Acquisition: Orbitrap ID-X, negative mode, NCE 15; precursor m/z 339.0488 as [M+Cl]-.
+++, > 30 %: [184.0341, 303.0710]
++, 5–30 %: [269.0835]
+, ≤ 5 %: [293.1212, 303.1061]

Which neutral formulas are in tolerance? C14H13FN4OS (0.0 ppm), C10H16ClF3N2O3 (-2.5 ppm), C11H11F3N4O3 (+3.5 ppm), C13H17FO5S (+4.4 ppm), C10H22Cl2N2O2S (+4.9 ppm); 29 CHNOPSFCl formulas within 5 ppm. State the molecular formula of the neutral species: C14H13FN4OS. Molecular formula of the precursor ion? C14H13ClFN4OS-. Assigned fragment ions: 303.0710 C14H12FN4OS-. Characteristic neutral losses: ClH (hydrogen chloride) to 303.0710. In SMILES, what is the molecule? O=C(NNC(=S)Nc1ccc(F)cc1)Nc1ccccc1.
